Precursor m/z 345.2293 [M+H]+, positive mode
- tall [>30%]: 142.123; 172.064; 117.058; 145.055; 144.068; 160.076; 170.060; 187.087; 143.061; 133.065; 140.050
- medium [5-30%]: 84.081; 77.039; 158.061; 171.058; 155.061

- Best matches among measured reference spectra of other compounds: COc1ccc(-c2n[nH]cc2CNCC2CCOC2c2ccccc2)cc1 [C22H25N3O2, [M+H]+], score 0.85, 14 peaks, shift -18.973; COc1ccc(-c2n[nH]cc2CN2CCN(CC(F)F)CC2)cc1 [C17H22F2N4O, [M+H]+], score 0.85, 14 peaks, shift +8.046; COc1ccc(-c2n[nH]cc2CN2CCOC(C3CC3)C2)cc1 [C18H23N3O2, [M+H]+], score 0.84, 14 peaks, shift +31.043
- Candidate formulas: C19H28N4O2 (+2.3 ppm), C14H29ClN8 (+4.8 ppm), C14H28F4N4O (+6.1 ppm), C16H29F5N2 (-8.9 ppm); 22 CHNOPSFCl formulas within 10 ppm
- Assigned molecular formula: C19H28N4O2
- Detected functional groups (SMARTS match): methoxy; secondary amine; tertiary amine; benzene ring; morpholine; pyrazole
- Propose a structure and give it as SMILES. COc1ccc(-c2n[nH]cc2CNCCN2CC(C)OC(C)C2)cc1
- Which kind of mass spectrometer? Bruker timsTOF Pro 2
- Collision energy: 60 eV
- Collision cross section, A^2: 177.0
